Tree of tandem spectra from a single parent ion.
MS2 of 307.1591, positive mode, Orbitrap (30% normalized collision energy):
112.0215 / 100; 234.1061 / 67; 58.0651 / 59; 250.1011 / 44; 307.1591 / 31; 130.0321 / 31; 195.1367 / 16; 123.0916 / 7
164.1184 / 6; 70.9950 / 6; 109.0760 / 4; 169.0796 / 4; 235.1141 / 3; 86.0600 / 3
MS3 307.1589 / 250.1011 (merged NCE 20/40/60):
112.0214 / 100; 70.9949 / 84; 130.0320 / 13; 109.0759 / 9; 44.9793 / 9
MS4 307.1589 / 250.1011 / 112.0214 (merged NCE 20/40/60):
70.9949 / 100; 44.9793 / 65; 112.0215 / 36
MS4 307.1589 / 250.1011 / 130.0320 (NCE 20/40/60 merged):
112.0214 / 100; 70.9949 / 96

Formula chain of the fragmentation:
C15H23N4OS+, minus C3H7N gives C12H16N3OS+, minus C7H10N2O gives C5H6NS+
{"adduct": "[M+H]+", "formula": "C15H22N4OS", "smiles": "Cc1nc(Cn2nc(C)c(C3COCCN3C)c2C)cs1"}
